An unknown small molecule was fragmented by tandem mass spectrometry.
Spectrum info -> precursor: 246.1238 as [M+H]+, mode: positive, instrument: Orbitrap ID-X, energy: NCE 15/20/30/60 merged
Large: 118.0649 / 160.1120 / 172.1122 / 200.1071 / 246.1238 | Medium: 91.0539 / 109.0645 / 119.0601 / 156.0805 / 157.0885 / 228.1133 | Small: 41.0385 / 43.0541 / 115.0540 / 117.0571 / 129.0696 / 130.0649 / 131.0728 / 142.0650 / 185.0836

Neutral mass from [M+H]+: 246.1238 - 1.0073 = 245.1165 Da.
Got 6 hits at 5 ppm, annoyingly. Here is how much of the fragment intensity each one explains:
C13H15N3O2 +0.4 ppm, 100%
C5H17ClFN7O -0.8 ppm, 23%
C10H16FN3O3 -4.3 ppm, 24%
We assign C13H15N3O2, which fits the MS/MS peaks best (+0.4 ppm; RDBE = 8).
Proposed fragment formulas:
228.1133 C13H14N3O+, loss of water (H2O)
91.0539 C7H7+, loss of C6H9N3O2
43.0541 C3H7+, loss of C10H9N3O2
Candidate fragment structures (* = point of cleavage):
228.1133 *C(=O)c1nnn(-c2ccc(C)cc2)c1C(C)C
91.0539 *c1ccc(C)cc1
It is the C13H15N3O2 compound drawn as Cc1ccc(-n2nnc(C(=O)O)c2C(C)C)cc1.
